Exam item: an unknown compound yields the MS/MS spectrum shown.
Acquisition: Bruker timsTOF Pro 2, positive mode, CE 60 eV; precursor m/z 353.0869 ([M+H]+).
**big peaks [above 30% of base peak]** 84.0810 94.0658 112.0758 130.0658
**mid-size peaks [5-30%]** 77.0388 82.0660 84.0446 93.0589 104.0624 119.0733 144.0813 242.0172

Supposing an [M+H]+ ion, M works out to 353.0869 - 1.0073 = 352.0796 Da.
Allowing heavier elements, C16H21BrN2O2 fits at +2.8 ppm (RDBE 7).
Identify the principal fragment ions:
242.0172 C10H13BrNO+, loss of C6H9NO
144.0813 C10H10N+, loss of C6H12BrNO2
130.0658 C9H8N+, loss of C7H14BrNO2
112.0758 C6H10NO+, loss of C10H12BrNO
104.0624 C8H8+, loss of C8H14BrN2O2
94.0658 C6H8N+, loss of C10H14BrNO2
84.0810 C5H10N+, loss of C11H12BrNO2; tetrahydropyridinium (piperidine type)
84.0446 C4H6NO+, loss of C12H16BrNO
77.0388 C6H5+, loss of C10H17BrN2O2; phenyl
Candidate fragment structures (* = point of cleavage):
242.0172 *N1CCOC(c2ccccc2Br)C1
112.0758 *C(=O)C1CCNCC1
84.0810 *C1CCNCC1
84.0446 *C1CN(*)CCO1
ID: O=C(C1CCNCC1)N1CCOC(c2ccccc2Br)C1  FORMULA: C16H21BrN2O2
